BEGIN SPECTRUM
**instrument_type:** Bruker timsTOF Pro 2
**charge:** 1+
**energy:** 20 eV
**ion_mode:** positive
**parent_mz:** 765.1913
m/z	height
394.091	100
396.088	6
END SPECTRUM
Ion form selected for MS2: [2M+Na]+
Which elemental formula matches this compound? C17H17ClF3N3O
Rings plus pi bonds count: 9
